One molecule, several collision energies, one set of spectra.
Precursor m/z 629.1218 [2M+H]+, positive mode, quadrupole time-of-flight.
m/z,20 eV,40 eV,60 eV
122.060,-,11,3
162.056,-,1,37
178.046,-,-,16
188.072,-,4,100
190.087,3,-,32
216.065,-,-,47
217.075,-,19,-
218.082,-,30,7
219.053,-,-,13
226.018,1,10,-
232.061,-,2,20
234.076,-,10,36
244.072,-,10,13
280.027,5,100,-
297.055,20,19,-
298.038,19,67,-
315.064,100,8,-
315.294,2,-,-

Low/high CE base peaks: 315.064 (C12H15N2O6S+) / 188.072 (C11H10NO2+).
fragments	315.064 C12H15N2O6S+; 298.038 C12H12NO6S+; 234.076 C12H12NO4+; 232.061 C12H10NO4+; 226.018 C9H8NO4S+; 218.082 C12H12NO3+; 190.087 C11H12NO2+; 188.072 C11H10NO2+
formula	C12H14N2O6S
smiles	COc1ccc(S(N)(=O)=O)cc1NC(=O)C1CC1C(=O)O
